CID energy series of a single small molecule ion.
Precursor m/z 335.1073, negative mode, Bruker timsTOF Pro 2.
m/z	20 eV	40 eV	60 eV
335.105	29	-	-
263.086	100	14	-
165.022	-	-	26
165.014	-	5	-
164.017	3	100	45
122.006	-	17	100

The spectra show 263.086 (C13H15N2O2S-) as the strongest signal at low energy, with 122.006 (C6H4NS-) taking its place at high energy.
Adduct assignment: [M-H]-
Interpreted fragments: 263.086 C13H15N2O2S-, 164.017 C8H6NOS-, 122.006 C6H4NS-
Candidate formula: C16H20N2O4S
Which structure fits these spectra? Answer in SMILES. CC(C)CN(CCC(=O)O)C(=O)c1ccc2c(c1)NC(=O)CS2
